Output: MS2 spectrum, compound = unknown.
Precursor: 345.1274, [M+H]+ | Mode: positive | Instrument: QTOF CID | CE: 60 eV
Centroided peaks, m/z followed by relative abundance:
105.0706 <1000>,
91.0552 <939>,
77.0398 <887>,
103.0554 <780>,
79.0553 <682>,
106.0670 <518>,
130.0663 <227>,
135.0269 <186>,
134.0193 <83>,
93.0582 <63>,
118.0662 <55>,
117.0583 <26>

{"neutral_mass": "344.1195", "precursor_ion": "C18H21N2O3S+", "diagnostic_ions": "91.0552 = benzyl/tropylium; 77.0398 = phenyl", "formula": "C18H20N2O3S", "rdbe": "10", "groups": "lactam; sulfonamide; benzene ring", "smiles": "CCc1ccccc1S(=O)(=O)NC1CCN(c2ccccc2)C1=O"}
